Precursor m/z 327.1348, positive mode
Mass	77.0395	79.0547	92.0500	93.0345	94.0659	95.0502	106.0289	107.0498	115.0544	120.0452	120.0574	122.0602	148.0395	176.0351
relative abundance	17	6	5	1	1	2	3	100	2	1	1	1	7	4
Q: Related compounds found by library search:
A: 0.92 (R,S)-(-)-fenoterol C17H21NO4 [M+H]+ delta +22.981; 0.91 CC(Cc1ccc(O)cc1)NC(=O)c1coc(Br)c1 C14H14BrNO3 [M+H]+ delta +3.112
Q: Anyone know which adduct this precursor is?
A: [M+H]+
Q: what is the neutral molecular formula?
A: C18H18N2O4
Q: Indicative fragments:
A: 107.0498 = hydroxybenzyl, 77.0395 = phenyl
Q: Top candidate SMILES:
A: CC(Cc1ccc(O)cc1)NC(=O)c1ccc2c(c1)OCC(=O)N2
Q: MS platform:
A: Bruker timsTOF Pro 2
Q: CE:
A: 60 eV
Q: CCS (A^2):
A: 178.6
